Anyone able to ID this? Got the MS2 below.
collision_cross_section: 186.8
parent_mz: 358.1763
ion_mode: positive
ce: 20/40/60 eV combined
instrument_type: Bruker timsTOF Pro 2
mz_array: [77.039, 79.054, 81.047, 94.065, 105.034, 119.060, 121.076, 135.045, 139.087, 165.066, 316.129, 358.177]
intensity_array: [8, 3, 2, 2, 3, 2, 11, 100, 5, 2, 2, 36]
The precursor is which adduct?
[M+H]+
Candidate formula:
C19H23N3O4
Which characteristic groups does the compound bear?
amide; benzene ring; pyrazole
What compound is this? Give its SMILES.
CC(C)n1nccc1C1OCCC1C(=O)NCc1ccc2c(c1)OCO2
